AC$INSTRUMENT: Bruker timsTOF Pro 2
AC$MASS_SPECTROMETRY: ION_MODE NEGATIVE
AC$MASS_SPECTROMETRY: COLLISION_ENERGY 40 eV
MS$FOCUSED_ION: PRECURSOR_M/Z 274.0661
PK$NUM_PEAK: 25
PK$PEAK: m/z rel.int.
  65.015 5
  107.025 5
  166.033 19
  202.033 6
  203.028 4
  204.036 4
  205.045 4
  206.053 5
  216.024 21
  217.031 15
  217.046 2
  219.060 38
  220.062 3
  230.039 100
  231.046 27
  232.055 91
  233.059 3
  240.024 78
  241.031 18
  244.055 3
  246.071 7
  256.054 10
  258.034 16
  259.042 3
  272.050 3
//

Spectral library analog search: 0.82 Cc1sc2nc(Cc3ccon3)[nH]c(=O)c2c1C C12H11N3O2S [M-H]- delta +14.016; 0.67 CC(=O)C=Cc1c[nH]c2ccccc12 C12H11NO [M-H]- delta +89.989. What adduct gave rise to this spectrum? [M-H]-. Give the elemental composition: C13H13N3O2S. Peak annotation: 258.034 C12H8N3O2S-, 240.024 C12H6N3OS-, 232.055 C11H10N3OS-, 230.039 C11H8N3OS-, 216.024 C10H6N3OS-. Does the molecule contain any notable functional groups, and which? thiophene, pyrimidine. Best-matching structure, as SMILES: C(c1ccon1)c1nc2scc(C(C)C)c2c(=O)[nH]1.
